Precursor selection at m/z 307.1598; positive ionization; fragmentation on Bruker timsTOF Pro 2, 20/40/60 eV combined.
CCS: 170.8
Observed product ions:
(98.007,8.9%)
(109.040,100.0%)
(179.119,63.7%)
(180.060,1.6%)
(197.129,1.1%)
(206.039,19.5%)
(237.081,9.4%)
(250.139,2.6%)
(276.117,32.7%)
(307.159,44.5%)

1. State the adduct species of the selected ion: [M+H]+
2. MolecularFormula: C15H22N4OS
3. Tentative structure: CCC(CC)n1nc(C(=O)N(C)Cc2cscn2)cc1C
4. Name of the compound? N,5-dimethyl-1-(pentan-3-yl)-N-[(1,3-thiazol-4-yl)methyl]-1H-pyrazole-3-carboxamide
